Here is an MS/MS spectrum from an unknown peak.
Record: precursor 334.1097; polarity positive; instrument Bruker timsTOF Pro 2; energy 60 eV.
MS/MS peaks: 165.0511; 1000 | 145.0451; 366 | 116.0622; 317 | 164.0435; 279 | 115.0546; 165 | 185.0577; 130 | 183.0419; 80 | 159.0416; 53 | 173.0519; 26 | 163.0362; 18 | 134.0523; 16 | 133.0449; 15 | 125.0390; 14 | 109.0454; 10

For [M+H]+ the neutral molecule weighs 334.1097 - 1.0073 = 333.1024.
Of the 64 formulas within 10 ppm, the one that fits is C15H18F3NO2S (+4.2 ppm, RDBE 6).
So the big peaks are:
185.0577 C10H8F3+, loss of C5H11NO2S
183.0419 C10H6F3+, loss of C5H13NO2S
165.0511 C10H7F2+, loss of C5H12FNO2S
164.0435 C10H6F2+, loss of C5H13FNO2S
145.0451 C10H6F+, loss of C5H13F2NO2S
116.0622 C9H8+, loss of C6H11F3NO2S
115.0546 C9H7+, loss of C6H12F3NO2S
Cleaved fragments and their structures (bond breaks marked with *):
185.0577 *C1(c2cccc(C(F)(F)F)c2)CC1
183.0419 *C1(c2cccc(C(F)(F)F)c2)CC1
116.0622 *c1cccc(C2(*)CC2)c1
115.0546 *c1cccc(C2(*)CC2)c1
Structure: CC(CNC(=O)C1(c2cccc(C(F)(F)F)c2)CC1)S(C)=O (C15H18F3NO2S).
